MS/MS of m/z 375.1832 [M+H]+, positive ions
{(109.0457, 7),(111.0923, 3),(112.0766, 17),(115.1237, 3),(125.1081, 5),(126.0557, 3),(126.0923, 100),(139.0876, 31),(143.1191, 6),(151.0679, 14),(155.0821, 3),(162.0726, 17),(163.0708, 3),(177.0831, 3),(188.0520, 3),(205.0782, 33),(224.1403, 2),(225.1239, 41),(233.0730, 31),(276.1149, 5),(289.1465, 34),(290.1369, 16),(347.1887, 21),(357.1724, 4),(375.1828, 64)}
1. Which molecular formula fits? C19H23FN4O3
2. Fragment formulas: 347.1887 C18H24FN4O2+; 289.1465 C15H18FN4O+; 233.0730 C12H10FN2O2+; 205.0782 C11H10FN2O+; 126.0923 C7H12NO+
3. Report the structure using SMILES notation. Cc1cc(-c2noc(CCC(=O)N3CCN(C)C(=O)C3(C)C)n2)ccc1F
4. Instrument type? Bruker timsTOF Pro 2
5. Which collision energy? 20/40/60 eV combined
6. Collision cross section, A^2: 193.9
